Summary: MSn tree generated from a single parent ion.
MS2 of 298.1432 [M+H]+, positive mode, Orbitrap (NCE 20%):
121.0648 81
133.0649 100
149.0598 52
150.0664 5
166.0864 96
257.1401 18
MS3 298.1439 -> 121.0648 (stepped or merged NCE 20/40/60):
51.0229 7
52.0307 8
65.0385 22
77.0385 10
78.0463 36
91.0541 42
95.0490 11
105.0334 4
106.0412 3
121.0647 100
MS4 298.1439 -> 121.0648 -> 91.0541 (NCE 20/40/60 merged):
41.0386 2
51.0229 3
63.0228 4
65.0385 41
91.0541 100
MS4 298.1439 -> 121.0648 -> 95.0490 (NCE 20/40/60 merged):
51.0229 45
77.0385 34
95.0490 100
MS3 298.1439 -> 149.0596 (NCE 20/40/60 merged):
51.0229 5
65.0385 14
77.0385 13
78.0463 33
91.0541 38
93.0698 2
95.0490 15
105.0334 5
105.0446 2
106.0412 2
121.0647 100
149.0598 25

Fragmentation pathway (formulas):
C18H20NO3+ -(C10H11NO2)-> C8H9O+ -(CH2O)-> C7H7+
C18H20NO3+ -(C10H11NO2)-> C8H9O+ -(C2H2)-> C6H7O+
C18H20NO3+ -(C9H11NO)-> C9H9O2+
Candidate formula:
C18H19NO3
Write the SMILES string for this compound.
COc1cccc(CC(=O)NC2c3ccccc3CC2O)c1
